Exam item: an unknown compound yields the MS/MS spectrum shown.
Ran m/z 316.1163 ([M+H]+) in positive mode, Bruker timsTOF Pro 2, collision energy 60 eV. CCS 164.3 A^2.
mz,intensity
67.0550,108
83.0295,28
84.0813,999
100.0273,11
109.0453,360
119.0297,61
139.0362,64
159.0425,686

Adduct [M+H]+ -> M = 316.1163 - 1.0073 = 315.1090 Da
Mass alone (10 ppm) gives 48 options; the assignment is C15H16F3NO3, error +2.5 ppm, RDBE 7.
Assigned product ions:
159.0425 C8H6F3+, loss of C7H11NO3
119.0297 C8H4F+, loss of C7H13F2NO3
109.0453 C7H6F+, loss of C8H11F2NO3
84.0813 C5H10N+, loss of C10H7F3O3
67.0550 C5H7+, loss of C10H10F3NO3
Rough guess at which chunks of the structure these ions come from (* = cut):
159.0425 *Cc1cccc(C(F)(F)F)c1
84.0813 *NC1(*)CCCC1
67.0550 *C1(*)CCCC1
Spectrum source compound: O=C(Cc1cccc(C(F)(F)F)c1)NC1(C(=O)O)CCCC1, C15H16F3NO3.
